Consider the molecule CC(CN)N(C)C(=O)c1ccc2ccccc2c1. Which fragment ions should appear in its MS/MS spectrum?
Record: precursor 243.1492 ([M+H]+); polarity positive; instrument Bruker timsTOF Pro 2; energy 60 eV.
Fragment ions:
mz:77.039 int:9 label:C6H5+; mz:101.039 int:4; mz:126.047 int:8 label:C10H6+; mz:127.055 int:100 label:C10H7+; mz:155.061 int:3
